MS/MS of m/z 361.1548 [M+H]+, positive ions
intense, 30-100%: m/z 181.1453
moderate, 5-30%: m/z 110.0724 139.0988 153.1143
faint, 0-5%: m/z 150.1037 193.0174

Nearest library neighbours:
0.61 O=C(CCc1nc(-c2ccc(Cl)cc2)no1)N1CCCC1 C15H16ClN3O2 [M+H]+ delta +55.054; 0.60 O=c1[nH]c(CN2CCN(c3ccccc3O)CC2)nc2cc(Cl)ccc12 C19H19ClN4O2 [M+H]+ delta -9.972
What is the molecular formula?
C17H21ClN6O
Fragment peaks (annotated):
181.1453 C9H17N4+; 153.1143 C7H13N4+; 139.0988 C6H11N4+; 110.0724 C5H8N3+
How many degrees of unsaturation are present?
10
Contained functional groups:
tertiary amine; benzene ring; aryl chloride
Structure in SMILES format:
CCCN(Cc1n[nH]c(CC)n1)Cc1nnc(-c2ccccc2Cl)o1
Instrument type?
Bruker timsTOF Pro 2
Energy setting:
40 eV
Collision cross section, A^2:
188.9
